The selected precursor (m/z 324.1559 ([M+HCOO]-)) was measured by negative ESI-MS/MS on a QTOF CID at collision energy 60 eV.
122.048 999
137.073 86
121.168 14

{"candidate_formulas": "C12H23F2N3S (-1.4 ppm), C14H21N3O3 (-2.1 ppm), C14H24ClF2N (+4.2 ppm), C10H25N5S2 (+9.2 ppm); 11 CHNOPSFCl formulas within 10 ppm", "formula": "C14H21N3O3", "smiles": "c1(NC(=O)NC(C)C2CCCO2)cn(C)c(=O)cc1C"}
